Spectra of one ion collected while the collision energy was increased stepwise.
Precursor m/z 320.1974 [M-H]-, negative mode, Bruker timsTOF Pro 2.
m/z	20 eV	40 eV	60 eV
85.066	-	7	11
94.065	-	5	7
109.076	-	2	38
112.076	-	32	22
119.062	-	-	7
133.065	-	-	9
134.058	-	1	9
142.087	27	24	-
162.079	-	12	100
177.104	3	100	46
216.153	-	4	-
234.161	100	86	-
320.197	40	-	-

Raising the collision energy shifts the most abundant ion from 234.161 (C13H20N3O-) to 162.079 (C9H10N2O-).
Propose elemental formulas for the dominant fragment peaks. 234.161 C13H20N3O-, 177.104 C10H13N2O-, 162.079 C9H10N2O-, 142.087 C7H12NO2-, 112.076 C6H10NO-, 109.076 C6H9N2-. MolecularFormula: C17H27N3O3. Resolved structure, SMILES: Cc1nn(C)c(C)c1CC(C)C(=O)N(CC(C)C(=O)O)C1CC1.
